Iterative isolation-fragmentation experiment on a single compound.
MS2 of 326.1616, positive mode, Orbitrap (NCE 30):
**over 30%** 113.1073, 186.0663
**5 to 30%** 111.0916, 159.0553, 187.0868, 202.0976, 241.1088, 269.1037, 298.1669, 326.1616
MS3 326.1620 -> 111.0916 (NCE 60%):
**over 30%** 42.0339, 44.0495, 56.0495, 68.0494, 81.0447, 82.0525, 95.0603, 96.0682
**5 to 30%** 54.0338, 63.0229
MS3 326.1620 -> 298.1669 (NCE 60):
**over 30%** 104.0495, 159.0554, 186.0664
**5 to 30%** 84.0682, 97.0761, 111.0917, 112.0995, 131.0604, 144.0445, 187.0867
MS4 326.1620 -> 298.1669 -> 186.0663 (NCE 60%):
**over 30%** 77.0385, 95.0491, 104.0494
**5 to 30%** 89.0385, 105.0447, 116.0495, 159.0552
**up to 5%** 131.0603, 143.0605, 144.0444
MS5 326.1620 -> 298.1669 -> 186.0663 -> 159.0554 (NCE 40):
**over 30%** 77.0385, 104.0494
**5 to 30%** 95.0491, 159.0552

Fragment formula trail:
C17H20N5O2+ -(C11H9N3O2)-> C6H11N2+
C17H20N5O2+ -(CO)-> C16H20N5O+ -(C6H12N2)-> C10H8N3O+ -(CHN)-> C9H7N2O+
Precursor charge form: [M+H]+
Molecular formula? C17H19N5O2
Best-matching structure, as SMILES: Cc1ccc(-n2cnnc2)c(C(=O)N2CCN(C3CC3)C(=O)C2)c1
